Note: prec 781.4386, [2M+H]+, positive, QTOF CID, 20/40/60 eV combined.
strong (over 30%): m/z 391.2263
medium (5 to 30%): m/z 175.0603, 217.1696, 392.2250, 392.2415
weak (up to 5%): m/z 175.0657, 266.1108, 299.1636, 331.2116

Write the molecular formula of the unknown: C22H26N6O. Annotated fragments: 391.2263 C22H27N6O+; 217.1696 C14H21N2+; 175.0603 C8H7N4O+. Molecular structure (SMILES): Cc1nc2ccc(NC(=O)N3CCC4(CCN(Cc5ccccc5)C4)C3)cn2n1. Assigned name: 7-benzyl-N-{2-methyl-[1,2,4]triazolo[1,5-a]pyridin-6-yl}-2,7-diazaspiro[4.4]nonane-2-carboxamide.
